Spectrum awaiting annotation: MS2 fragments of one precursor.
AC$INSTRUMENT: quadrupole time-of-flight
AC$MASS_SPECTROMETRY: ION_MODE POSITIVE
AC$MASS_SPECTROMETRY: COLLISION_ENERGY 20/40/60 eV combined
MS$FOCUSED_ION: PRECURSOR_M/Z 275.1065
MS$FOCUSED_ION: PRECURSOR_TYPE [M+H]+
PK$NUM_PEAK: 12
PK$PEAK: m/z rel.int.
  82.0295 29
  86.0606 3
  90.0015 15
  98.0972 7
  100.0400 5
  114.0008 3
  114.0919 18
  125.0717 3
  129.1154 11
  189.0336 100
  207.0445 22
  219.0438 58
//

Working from [M+H]+: M = 275.1065 - 1.0073 = 274.0992 Da.
With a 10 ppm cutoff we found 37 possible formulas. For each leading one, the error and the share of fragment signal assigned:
C11H18N2O4S +1.8 ppm, 100%
C9H20F2N2OS2 +2.6 ppm, 85%
C12H11FN6O +5.1 ppm, 87%
C8H16F2N2O6 +5.8 ppm, 81%
m/z 90.0015 -> C2H4NOS+ (from C11H18N2O4S); no match within C12H11FN6O.
We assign C11H18N2O4S, which fits the MS/MS peaks best (+1.8 ppm; RDBE = 4).
The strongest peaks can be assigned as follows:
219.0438 C7H11N2O4S+, loss of C4H8
207.0445 C6H11N2O4S+, loss of C5H8
189.0336 C6H9N2O3S+, loss of C5H10O
114.0919 C6H12NO+, loss of C5H7NO3S
82.0295 C4H4NO+, loss of C7H15NO3S
Cleavage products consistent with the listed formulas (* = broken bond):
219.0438 *CN(CCO*)S(=O)(=O)Cc1ccon1
207.0445 *OCCN(*)S(=O)(=O)Cc1ccon1
82.0295 *Cc1ccon1
The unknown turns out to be 4-[(1,2-oxazol-3-yl)methanesulfonyl]-2-(propan-2-yl)morpholine; its formula is C11H18N2O4S and its SMILES is CC(C)C1CN(S(=O)(=O)Cc2ccon2)CCO1.
